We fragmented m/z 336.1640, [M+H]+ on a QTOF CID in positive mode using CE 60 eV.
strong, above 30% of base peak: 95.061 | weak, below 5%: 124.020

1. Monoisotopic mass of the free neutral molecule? 335.1558
2. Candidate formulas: C16H19F2N5O (+2.9 ppm), C10H21N7O6 (+4.2 ppm), C11H19F6N5 (+6.7 ppm), C15H23F2NO5 (+6.8 ppm); 33 CHNOPSFCl formulas within 10 ppm
3. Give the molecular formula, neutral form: C16H19F2N5O
4. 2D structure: Cn1nccc1CN1CC(F)CC1CNC(=O)c1ccncc1F
